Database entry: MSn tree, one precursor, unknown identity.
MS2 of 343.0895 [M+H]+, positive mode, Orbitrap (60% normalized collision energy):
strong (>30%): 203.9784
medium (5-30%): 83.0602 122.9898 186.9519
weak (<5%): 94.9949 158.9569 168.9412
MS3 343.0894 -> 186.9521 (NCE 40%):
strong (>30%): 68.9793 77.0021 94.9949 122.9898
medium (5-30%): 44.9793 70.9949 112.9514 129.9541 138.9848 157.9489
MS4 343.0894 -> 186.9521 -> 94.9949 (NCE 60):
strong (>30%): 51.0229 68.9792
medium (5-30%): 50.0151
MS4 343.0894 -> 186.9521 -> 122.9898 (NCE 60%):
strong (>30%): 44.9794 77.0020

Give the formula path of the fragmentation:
C13H19N4O3S2+ -(C7H16N4)-> C6H3O3S2+ -(CO3S)-> C5H3S+
C13H19N4O3S2+ -(C7H16N4)-> C6H3O3S2+ -(O2S)-> C6H3OS+
Which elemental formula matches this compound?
C13H18N4O3S2
Q: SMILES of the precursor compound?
Cc1cc(S(N)(=O)=O)sc1C(=O)NCCCn1ccnc1C
